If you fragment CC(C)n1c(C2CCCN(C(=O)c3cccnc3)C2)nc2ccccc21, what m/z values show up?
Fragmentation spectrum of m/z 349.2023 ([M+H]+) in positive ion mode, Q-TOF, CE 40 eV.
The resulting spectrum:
major (30-100%): [185.108 307.156]
moderate (5-30%): [78.035 106.030 170.084 349.204]
minor (0-5%): [159.092 171.092 172.100 173.108 189.103 227.155]
Collision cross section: 185.8
